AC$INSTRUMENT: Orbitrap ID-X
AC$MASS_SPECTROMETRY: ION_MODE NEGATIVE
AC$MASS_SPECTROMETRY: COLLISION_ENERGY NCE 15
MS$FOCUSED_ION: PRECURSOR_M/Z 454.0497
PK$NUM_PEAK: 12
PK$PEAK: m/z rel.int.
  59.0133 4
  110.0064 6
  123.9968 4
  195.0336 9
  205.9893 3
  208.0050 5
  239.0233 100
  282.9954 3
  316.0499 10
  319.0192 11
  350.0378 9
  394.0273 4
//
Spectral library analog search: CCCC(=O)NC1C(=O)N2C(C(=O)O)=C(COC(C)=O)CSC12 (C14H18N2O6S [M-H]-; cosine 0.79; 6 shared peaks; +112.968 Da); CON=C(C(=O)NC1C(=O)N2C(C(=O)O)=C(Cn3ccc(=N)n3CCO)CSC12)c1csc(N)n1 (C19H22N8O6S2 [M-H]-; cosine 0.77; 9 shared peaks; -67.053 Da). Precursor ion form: [M-H]-. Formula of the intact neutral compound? C16H17N5O7S2. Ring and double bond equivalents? 11. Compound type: Lactams / Beta lactams. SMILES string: CON=C(C(=O)NC1C(=O)N2C(C(=O)O)=C(COC(C)=O)CSC12)c1csc(N)n1. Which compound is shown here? cefotaxime. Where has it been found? Melodinus khasianus, Melodinus cochinchinensis.
